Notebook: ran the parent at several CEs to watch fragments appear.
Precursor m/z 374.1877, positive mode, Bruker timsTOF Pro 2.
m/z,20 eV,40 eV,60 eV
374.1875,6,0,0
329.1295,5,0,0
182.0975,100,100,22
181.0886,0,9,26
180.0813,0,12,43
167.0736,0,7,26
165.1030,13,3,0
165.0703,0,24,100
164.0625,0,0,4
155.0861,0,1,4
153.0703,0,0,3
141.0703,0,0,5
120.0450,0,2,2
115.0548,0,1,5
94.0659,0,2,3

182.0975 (C13H12N+) dominates at low energy and 165.0703 (C13H9+) at high energy.
Adduct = [M+H]+
Fragments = 182.0975 C13H12N+; 181.0886 C13H11N+; 180.0813 C13H10N+; 167.0736 C12H9N+; 165.1030 C9H13N2O+; 165.0703 C13H9+
Formula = C23H23N3O2
Smiles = CCNC(=O)c1cccc(NC(=O)CNc2ccccc2-c2ccccc2)c1
